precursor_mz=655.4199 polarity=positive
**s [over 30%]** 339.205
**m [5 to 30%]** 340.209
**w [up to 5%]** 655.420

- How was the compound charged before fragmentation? [2M+Na]+
- What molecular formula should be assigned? C19H28N2O2
- Ion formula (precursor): C38H56N4NaO4+
- What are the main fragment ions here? 339.205 C19H28N2NaO2+
- Which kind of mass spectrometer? Bruker timsTOF Pro 2
- Collision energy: 20 eV
- Collision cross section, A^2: 256.0
